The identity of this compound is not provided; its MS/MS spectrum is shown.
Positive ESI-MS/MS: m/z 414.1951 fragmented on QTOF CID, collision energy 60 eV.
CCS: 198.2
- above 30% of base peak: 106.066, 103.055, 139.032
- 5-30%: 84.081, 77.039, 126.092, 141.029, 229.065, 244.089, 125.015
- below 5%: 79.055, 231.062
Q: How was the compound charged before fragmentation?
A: [M+H]+
Q: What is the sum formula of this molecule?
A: C23H28ClN3O2
Q: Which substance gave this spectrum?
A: N-(1-acetylpiperidin-4-yl)-2-{[1-(4-chlorophenyl)ethyl](phenyl)amino}acetamide
Q: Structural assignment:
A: CC(=O)N1CCC(NC(=O)CN(c2ccccc2)C(C)c2ccc(Cl)cc2)CC1
